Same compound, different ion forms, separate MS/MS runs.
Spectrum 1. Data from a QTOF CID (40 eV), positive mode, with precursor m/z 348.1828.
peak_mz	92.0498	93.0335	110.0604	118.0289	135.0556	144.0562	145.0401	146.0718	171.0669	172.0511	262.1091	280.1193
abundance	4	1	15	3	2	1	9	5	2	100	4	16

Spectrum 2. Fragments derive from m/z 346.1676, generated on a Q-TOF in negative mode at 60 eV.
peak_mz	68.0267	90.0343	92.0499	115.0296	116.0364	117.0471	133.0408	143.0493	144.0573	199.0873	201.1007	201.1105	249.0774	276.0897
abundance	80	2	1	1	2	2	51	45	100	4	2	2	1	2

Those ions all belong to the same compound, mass 347.1755 from 348.1828 as [M+H]+, 347.1749 from 346.1676 as [M-H]-.
FORMULA	C20H21N5O
FRAGMENTS	from the [M-H]- precursor, 144.0573 C8H6N3-; 133.0408 C7H5N2O-; 68.0267 C2H2N3-
SMILES	n1cncn1-c1ccc(C(=O)Nc2cccc(NC3CCCC3)c2)cc1
